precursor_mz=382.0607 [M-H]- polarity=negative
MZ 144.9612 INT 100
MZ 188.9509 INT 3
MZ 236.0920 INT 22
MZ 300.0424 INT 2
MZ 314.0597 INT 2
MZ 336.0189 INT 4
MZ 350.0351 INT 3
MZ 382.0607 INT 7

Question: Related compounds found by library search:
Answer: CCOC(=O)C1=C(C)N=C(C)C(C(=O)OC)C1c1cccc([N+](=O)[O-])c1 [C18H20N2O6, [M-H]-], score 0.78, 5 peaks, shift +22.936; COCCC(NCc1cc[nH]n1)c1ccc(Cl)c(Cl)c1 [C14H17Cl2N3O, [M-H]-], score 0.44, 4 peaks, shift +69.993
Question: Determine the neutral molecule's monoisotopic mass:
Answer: 383.0691
Question: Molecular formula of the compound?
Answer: C18H19Cl2NO4
Question: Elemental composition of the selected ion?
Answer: C18H18Cl2NO4-
Question: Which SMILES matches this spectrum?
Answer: CCOC(=O)C1=C(C)NC(C)=C(C(=O)OC)C1c1cccc(Cl)c1Cl
Question: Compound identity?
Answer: felodipine
Question: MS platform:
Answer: Orbitrap ID-X
Question: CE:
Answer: 15% (normalized)
